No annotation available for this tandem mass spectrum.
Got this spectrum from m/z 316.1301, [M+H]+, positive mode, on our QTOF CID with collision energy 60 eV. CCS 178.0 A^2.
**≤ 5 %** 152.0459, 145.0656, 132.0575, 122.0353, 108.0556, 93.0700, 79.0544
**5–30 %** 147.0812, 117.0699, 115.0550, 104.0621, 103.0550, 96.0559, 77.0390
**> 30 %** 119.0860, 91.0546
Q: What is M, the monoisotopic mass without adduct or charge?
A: 315.1219
Q: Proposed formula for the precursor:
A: C16H18N3O4+
Q: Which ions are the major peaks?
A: 119.0860 C9H11+; 96.0559 C4H6N3+; 91.0546 C7H7+
Q: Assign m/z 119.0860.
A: C9H11+
Q: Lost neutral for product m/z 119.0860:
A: C7H7N3O4
Q: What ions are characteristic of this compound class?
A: 91.0546 = benzyl/tropylium, 77.0390 = phenyl
Q: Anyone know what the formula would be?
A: C16H17N3O4
Q: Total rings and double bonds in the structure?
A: 10
Q: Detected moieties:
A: carboxylic acid, amide, benzene ring, pyrazole
Q: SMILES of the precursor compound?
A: Cc1cc2c(cc1C)C(C(=O)Nc1ccn(CC(=O)O)n1)CO2
